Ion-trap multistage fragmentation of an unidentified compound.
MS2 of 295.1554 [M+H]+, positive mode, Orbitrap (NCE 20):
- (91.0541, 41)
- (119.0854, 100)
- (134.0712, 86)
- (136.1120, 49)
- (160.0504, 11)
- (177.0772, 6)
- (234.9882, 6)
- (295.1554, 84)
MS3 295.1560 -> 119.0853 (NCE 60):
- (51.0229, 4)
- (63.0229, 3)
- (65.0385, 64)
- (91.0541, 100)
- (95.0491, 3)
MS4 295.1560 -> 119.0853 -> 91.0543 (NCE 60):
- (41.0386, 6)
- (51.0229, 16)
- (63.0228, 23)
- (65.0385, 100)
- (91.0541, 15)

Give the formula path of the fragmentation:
C17H19N4O+ -(C8H8N4O)-> C9H11+ -(C2H4)-> C7H7+
Formula: C17H18N4O
Smiles: CC(CNC(=O)Nc1ccc2[nH]ncc2c1)c1ccccc1
